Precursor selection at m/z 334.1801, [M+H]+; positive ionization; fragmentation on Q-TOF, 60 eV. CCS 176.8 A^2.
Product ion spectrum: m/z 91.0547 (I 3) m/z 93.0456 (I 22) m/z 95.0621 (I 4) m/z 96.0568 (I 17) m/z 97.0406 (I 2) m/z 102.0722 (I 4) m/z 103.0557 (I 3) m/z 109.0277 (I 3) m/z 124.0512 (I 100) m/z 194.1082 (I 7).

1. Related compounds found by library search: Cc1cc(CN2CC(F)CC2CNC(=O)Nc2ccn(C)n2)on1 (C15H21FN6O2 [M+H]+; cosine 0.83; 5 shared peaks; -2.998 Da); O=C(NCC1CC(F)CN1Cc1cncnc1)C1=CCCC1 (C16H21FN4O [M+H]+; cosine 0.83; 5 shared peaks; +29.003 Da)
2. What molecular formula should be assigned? C15H20FN7O
3. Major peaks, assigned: 194.1082 C10H13FN3+; 124.0512 C5H6N3O+; 102.0722 C5H9FN+
4. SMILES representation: Cn1ccc(NC(=O)NCC2CC(F)CN2Cc2cncnc2)n1
